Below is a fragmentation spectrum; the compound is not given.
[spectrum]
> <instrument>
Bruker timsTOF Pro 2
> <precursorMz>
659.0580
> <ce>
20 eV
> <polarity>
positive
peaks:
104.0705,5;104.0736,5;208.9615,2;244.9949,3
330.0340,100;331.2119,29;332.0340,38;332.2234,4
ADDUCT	[2M+H]+
NEUTRAL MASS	329.0263
FRAGMENTS	330.0340 C13H17BrNO4+; 104.0705 C4H10NO2+
FORMULA	C13H16BrNO4
RDBE	6
SMILES	COCCC(=O)NC(CC(=O)O)c1cccc(Br)c1
